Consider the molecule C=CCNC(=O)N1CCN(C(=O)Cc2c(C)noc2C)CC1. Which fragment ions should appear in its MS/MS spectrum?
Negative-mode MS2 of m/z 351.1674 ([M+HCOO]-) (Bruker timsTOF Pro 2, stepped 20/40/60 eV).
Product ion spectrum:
STRONG (>30%): 222.125 [C11H16N3O2-], 305.161 [C15H21N4O3-]
MEDIUM (5-30%): 112.040, 181.099 [C9H13N2O2-]
WEAK (<5%): 69.034 [C4H5O-], 82.029 [C4H4NO-], 166.076 [C8H10N2O2-]
Ion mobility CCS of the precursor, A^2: 184.3
